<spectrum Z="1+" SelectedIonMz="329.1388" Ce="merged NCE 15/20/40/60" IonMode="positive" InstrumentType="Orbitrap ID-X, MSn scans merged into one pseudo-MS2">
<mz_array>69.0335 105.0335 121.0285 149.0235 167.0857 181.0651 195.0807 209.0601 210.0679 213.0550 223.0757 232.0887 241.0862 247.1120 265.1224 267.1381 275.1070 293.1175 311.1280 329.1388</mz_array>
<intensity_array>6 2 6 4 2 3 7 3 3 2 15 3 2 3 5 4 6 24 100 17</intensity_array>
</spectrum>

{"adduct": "[M+H]+", "formula": "C19H20O5", "smiles": "CC1CC(=O)C2=C(CCC3(O)C2C(=O)c2cccc(O)c2C3O)C1", "name": "Panglimycin C"}
